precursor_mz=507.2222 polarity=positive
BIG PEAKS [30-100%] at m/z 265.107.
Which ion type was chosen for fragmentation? [2M+Na]+. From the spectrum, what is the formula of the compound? C13H14N4O. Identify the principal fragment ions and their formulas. 265.107 C13H14N4NaO+. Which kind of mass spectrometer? Bruker timsTOF Pro 2. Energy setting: 20 eV. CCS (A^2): 241.0.
